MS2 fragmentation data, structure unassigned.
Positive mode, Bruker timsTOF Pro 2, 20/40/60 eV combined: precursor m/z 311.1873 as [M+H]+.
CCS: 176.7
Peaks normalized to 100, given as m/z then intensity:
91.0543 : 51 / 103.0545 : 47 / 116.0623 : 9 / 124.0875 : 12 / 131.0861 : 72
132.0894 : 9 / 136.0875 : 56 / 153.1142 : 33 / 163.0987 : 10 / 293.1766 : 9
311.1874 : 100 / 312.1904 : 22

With [M+H]+ as the ion type, we get M = 311.1873 - 1.0073 = 310.1800.
formula_candidates=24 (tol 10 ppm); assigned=C18H22N4O; error=+2.1 ppm; rdbe=10
MS2 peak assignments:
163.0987 C8H11N4+, loss of C10H12O
153.1142 C7H13N4+, loss of C11H10O
136.0875 C7H10N3+, loss of C11H13NO
131.0861 C10H11+, loss of C8H12N4O
124.0875 C6H10N3+, loss of C12H13NO
103.0545 C8H7+, loss of C10H16N4O
91.0543 C7H7+, loss of C11H16N4O
The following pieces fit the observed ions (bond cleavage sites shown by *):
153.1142 *NCCc1nncn1C1CC1
136.0875 *CCc1nncn1C1CC1
131.0861 *C1(c2ccccc2)CCC1
124.0875 *Cc1nncn1C1CC1
The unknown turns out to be N-[2-(4-cyclopropyl-4H-1,2,4-triazol-3-yl)ethyl]-1-phenylcyclobutane-1-carboxamide; its formula is C18H22N4O and its SMILES is O=C(NCCc1nncn1C1CC1)C1(c2ccccc2)CCC1.
